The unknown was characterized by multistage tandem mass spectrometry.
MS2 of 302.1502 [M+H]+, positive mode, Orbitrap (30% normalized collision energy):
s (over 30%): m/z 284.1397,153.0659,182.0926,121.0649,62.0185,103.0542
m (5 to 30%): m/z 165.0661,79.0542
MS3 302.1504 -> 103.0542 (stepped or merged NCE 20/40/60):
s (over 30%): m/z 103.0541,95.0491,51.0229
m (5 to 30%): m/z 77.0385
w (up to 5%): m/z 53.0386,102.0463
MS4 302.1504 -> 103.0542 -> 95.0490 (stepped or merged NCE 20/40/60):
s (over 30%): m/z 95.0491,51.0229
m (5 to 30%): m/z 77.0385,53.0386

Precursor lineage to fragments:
C16H20N3O3+ -(C8H13N3O3)-> C8H7+
Question: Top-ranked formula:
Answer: C16H19N3O3
Question: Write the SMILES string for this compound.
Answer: O=c1cc(C2CCN(CC(O)c3ccccc3)C2)[nH]c(=O)[nH]1
